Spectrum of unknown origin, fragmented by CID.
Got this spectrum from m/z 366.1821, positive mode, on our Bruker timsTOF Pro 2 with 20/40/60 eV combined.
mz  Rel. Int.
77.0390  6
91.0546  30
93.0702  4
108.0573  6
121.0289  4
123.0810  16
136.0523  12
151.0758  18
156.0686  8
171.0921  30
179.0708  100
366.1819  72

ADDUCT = [M+H]+
NEUTRAL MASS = 365.1739
DIAGNOSTIC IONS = 77.0390 = phenyl
FORMULA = C21H23N3O3
RDBE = 12
SMILES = c1ccc2[nH]c(C3CCCN3C(=O)c3cc(OC)c(C)c(OC)c3)nc2c1
